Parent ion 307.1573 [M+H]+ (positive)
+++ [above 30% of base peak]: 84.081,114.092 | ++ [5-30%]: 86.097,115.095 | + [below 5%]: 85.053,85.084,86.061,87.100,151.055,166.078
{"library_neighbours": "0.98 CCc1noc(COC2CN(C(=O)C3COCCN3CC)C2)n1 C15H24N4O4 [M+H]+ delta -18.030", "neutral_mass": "306.1492", "candidate_formulas": "C15H19FN4O2 (+2.7 ppm), C9H21F3N4O4 (-4.8 ppm), C15H28ClO2P (-5.0 ppm), C18H26S2 (+7.9 ppm); 26 CHNOPSFCl formulas within 10 ppm", "formula": "C15H19FN4O2", "fragments": "166.078 C8H9FN3+; 114.092 C6H12NO+; 86.097 C5H12N+; 86.061 C4H8NO+; 84.081 C5H10N+", "smiles": "CCN1CCOCC1C(=O)Nc1nc2cc(F)ccc2n1C", "instrument": "Bruker timsTOF Pro 2", "collision_energy": "60 eV", "ccs": "171.9"}
